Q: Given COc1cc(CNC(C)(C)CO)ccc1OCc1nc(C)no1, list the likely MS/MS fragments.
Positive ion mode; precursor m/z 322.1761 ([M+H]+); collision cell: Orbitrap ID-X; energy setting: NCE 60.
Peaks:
56.0128 38
57.0444 11 C2H5N2+
67.0413 13 C4H5N+
69.0443 72 C3H5N2+
97.0392 22 C4H5N2O+
107.0487 100 C7H7O+
108.0565 12
135.0436 36 C8H7O2+
